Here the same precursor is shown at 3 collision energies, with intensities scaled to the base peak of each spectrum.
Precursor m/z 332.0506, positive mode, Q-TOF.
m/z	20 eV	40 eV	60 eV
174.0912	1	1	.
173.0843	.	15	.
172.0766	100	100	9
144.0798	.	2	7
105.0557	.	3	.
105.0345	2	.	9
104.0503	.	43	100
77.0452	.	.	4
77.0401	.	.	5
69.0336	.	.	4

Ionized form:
[M+H]+
Assigned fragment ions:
173.0843 C11H11NO+, 172.0766 C11H10NO+
Empirical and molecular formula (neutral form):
C17H14ClNO2S
Resolved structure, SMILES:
Cc1oc(-c2ccccc2)nc1CS(=O)c1cccc(Cl)c1
